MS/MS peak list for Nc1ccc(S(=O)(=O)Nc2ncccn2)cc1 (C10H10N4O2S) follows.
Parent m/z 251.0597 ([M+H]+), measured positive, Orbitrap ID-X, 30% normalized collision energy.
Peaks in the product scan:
# major (above 30% of base peak)
92.0494; 108.0443; 156.0113
# moderate (5-30%)
94.0651; 96.0556; 110.0600; 185.0821
# minor (below 5%)
158.0019; 251.0596
